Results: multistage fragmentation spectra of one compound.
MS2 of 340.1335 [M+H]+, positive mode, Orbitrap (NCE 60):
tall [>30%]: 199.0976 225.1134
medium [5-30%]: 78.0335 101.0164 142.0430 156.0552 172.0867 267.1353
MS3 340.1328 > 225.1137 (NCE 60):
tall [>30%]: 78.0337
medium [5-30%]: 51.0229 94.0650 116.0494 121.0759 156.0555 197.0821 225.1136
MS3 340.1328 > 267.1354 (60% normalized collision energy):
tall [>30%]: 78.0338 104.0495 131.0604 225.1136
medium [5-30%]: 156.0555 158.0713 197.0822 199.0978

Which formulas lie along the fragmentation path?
C16H18N7S+ -(C3H5N3S)-> C13H13N4+
Formula: C16H17N7S
Smiles: Cc1nsc(N2CCN(c3ccc(-c4cccnc4)nn3)CC2)n1
